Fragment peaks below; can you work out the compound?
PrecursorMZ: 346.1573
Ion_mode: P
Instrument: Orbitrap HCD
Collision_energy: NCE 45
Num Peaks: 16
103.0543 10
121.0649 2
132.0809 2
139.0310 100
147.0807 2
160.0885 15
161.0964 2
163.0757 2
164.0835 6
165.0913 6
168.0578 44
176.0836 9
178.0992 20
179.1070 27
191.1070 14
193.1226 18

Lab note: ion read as [M+H]+, so M = 346.1573 - 1.0073 = 345.1500 Da.
Formula: C20H24ClNO2, +1.4 ppm, RDBE 9 (one of 28 candidates at 5 ppm).
Observed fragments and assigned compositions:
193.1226 C12H17O2+, loss of C8H8ClN
191.1070 C12H15O2+, loss of C8H10ClN
179.1070 C11H15O2+, loss of C9H10ClN
168.0578 C9H11ClN+, loss of C11H14O2
165.0913 C10H13O2+, loss of C10H12ClN
139.0310 C8H8Cl+, loss of C12H17NO2
103.0543 C8H7+, loss of C12H18ClNO2
Annotated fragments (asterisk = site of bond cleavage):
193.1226 *CCc1cc(OC)c(OC)cc1C(*)C
191.1070 *CCc1cc(OC)c(OC)cc1C(*)C
179.1070 *Cc1cc(OC)c(OC)cc1C(*)C
168.0578 *CN(*)CCc1ccc(Cl)cc1
Compound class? Tetrahydroisoquinolines
The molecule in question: 2-[2-(4-chlorophenyl)ethyl]-6,7-dimethoxy-1-methyl-1,2,3,4-tetrahydroisoquinoline (C20H24ClNO2), SMILES COc1cc2c(cc1OC)C(C)N(CCc1ccc(Cl)cc1)CC2.
